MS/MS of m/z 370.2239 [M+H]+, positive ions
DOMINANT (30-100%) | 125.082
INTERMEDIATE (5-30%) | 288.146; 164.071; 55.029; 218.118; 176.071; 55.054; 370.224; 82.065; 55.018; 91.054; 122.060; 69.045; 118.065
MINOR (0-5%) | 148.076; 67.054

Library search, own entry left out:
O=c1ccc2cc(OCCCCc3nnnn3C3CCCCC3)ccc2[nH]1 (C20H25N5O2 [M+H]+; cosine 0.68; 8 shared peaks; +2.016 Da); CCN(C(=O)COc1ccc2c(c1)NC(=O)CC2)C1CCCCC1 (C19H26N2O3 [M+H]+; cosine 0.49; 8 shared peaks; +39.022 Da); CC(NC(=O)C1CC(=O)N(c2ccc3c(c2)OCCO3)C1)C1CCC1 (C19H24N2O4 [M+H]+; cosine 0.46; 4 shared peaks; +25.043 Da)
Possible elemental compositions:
C12H29ClFN9O (-0.4 ppm), C20H27N5O2 (+0.4 ppm), C17H31ClF3N3 (+2.1 ppm); 17 CHNOPSFCl formulas within 5 ppm
Formula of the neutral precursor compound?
C20H27N5O2
Are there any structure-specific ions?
91.054 = benzyl/tropylium
Into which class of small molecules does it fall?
Quinolones and derivatives
Putative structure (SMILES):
O=C1CCc2cc(OCCCCc3nnnn3C3CCCCC3)ccc2N1
Compound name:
cilostazol
MS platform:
Orbitrap ID-X, MSn scans merged into one pseudo-MS2
Energy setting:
stepped or merged NCE 20/30/40/60
